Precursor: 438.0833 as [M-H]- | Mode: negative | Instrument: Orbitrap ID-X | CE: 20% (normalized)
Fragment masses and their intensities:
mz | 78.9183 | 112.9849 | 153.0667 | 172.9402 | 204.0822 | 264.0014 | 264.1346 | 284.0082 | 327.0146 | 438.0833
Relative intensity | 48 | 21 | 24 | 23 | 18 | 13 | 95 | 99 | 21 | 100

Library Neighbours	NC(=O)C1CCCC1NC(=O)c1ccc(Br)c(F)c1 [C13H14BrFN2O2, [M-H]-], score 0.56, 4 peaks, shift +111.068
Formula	C19H23BrFN3O3
Fragments	264.1346 C13H18N3O3-, 153.0667 C7H9N2O2-, 78.9183 Br-
Diagnostic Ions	78.9183 = bromide
Smiles	CC1CCNC(=O)C1NC(=O)C1CCCCN1C(=O)c1ccc(Br)c(F)c1
